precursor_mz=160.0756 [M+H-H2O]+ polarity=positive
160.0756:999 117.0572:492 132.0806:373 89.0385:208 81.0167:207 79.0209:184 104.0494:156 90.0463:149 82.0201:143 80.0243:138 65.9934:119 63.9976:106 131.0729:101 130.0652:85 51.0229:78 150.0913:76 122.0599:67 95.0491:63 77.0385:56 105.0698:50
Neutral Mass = 177.0790
Formula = C10H11NO2
Fragments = 132.0806 C9H10N+; 117.0572 C8H7N+; 89.0385 C7H5+
Diagnostic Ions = 77.0385 = phenyl
Groups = carboxylic acid, aniline nitrogen, benzene ring
Smiles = O=C(O)c1ccc2c(c1)CCCN2
Instrument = Orbitrap ID-X, MSn scans merged into one pseudo-MS2
Collision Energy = stepped or merged NCE 20/40/45/60
